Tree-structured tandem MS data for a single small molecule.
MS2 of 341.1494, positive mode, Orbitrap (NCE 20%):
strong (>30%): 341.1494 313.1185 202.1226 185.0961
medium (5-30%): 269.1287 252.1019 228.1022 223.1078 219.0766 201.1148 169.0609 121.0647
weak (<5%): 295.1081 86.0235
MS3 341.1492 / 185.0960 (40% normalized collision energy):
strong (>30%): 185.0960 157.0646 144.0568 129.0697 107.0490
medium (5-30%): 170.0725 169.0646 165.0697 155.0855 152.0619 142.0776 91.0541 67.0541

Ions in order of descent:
C19H21N2O4+, minus C6H8N2O3 gives C13H13O+
Which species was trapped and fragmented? [M+H]+. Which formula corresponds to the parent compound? C19H20N2O4. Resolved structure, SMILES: CCOc1nc(C(=O)N2CCCC3(C=Cc4ccccc4O3)C2)co1.
